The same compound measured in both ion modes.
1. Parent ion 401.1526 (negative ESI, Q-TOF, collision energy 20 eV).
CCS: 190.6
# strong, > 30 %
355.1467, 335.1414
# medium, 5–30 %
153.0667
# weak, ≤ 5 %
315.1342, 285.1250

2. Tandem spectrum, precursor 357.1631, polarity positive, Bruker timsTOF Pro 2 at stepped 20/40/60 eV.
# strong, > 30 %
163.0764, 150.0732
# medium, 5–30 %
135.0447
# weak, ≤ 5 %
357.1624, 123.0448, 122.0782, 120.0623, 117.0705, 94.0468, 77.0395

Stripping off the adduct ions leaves 356.1544 from 401.1526 as [M+HCOO]-; 356.1558 from 357.1631 as [M+H]+.
Question: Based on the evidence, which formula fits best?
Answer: C17H22F2N2O4
Question: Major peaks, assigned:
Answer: from the [M+H]+ precursor, 150.0732 C6H10F2NO+, 122.0782 C5H10F2N+, 120.0623 C5H8F2N+
Question: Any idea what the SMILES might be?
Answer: C1COc2ccc(CNC(=O)C3COCCN3CC(F)F)cc2OC1
